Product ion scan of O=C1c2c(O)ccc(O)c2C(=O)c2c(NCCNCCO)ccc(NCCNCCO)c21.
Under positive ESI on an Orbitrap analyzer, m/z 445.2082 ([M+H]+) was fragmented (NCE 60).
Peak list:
42.0336 | 0.06 C2H4N+;
44.0492 | 0.12 C2H6N+;
45.0332 | 0.06 C2H5O+;
70.0647 | 0.60 C4H8N+;
74.0595 | 0.08 C3H8NO+;
88.0752 | 1.00 C4H10NO+;
283.0705 | 0.07 C15H11N2O4+
